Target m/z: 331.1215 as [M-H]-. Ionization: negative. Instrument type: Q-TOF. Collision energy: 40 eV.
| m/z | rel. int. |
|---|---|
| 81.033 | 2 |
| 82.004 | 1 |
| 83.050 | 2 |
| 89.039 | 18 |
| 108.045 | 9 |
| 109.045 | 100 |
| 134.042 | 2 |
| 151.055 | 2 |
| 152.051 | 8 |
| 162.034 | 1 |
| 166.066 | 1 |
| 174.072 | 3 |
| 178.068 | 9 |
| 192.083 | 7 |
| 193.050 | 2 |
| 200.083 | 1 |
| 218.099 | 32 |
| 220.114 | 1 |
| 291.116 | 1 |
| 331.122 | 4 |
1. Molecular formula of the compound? C16H17FN4O3
2. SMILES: Cc1c(F)cccc1C(=O)N1CC2COCC2(c2nnc(N)o2)C1
3. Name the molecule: 5-[(3aS,6aS)-5-(3-fluoro-2-methylbenzoyl)-hexahydro-1H-furo[3,4-c]pyrrol-3a-yl]-1,3,4-oxadiazol-2-amine
